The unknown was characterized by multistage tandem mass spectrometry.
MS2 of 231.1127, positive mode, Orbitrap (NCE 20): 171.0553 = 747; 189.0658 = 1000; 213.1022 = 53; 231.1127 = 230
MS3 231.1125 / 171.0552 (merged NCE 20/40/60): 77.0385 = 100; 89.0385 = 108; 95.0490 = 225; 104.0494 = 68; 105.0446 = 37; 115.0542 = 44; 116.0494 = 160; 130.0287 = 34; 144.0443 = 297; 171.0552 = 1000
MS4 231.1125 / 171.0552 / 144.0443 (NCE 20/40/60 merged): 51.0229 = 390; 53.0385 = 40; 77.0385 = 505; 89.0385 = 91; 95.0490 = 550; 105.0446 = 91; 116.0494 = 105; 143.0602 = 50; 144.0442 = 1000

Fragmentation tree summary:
C13H15N2O2+, minus C3H8O gives C10H7N2O+, minus CHN gives C9H6NO+
adduct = [M+H]+
formula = C13H14N2O2
smiles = CC(C)n1ncc(C(=O)O)c1-c1ccccc1
name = 5-phenyl-1-(propan-2-yl)-1H-pyrazole-4-carboxylic acid
